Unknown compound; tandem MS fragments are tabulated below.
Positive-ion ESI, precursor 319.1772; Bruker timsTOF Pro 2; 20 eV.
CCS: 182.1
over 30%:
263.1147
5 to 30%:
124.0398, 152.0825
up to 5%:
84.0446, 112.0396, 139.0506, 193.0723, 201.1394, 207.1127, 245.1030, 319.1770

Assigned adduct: [M+H]+. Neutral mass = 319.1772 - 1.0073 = 318.1699 Da.
The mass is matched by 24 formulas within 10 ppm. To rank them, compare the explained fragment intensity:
C16H22N4O3 +2.3 ppm, 100%
C10H23N8O2P +5.5 ppm, 98%
C11H23ClN8O +5.0 ppm, 97%
C9H22N10OS +0.1 ppm, 85%
Result: C16H22N4O3 (+2.3 ppm, RDBE 8). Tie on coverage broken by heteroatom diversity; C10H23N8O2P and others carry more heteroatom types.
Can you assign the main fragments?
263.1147 C12H15N4O3+, loss of butene (C4H8)
152.0825 C7H10N3O+, loss of C9H13NO2
The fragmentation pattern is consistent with CCCc1nc(-c2noc(C3CC(=O)N(C(C)(C)C)C3)n2)co1, formula C16H22N4O3.
